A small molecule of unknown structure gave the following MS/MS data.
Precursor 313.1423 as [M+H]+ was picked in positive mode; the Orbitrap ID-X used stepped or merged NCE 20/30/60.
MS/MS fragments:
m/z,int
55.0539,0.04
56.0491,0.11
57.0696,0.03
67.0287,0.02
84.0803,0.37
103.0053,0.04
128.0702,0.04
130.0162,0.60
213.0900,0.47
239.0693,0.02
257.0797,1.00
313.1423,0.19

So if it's [M+H]+, the molecule itself is 313.1423 - 1.0073 = 312.1350 Da.
Of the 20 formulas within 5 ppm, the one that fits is C14H21ClN4O2 (-0.9 ppm, RDBE 6).
Fragment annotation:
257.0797 C10H14ClN4O2+, loss of butene (C4H8)
213.0900 C9H14ClN4+, loss of a Boc group, as isobutene + CO2 (C5H8O2)
130.0162 C4H5ClN3+, loss of C10H17NO2
128.0702 C6H10NO2+, loss of C8H12ClN3
84.0803 C5H10N+, loss of C9H12ClN3O2; tetrahydropyridinium (piperidine type)
57.0696 C4H9+, loss of C10H13ClN4O2; butyl cation
56.0491 C3H6N+, loss of C11H16ClN3O2
55.0539 C4H7+, loss of C10H15ClN4O2
Pieces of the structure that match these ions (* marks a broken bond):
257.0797 *OC(=O)N1CCC(Nc2cc(Cl)ncn2)CC1
213.0900 *N1CCC(Nc2cc(Cl)ncn2)CC1
130.0162 *Nc1cc(Cl)ncn1
84.0803 *C1CCN(*)CC1
The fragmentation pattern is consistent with c1nc(Cl)cc(NC2CCN(C(=O)OC(C)(C)C)CC2)n1, formula C14H21ClN4O2.
